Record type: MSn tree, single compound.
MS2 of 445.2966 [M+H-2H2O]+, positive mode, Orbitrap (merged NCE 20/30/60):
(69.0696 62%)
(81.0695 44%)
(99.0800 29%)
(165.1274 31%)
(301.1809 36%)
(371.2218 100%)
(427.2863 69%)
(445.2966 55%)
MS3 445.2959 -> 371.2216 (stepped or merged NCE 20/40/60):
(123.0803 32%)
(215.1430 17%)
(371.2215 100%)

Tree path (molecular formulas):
C27H41O5+ -(C4H10O)-> C23H31O4+
{"formula": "C27H44O7", "class": "Lipids and lipid-like molecules > Steroids and steroid derivatives > Bile acids, alcohols and derivatives", "smiles": "CC(C)(O)CCC(O)C(C)(O)C1CCC2(O)C3=CC(=O)C4CC(O)C(O)CC4(C)C3CCC12C", "name": "20-HYDROXYECDYSONE", "reported_from": "Rhaponticum carthamoides, Ajuga reptans, among others"}
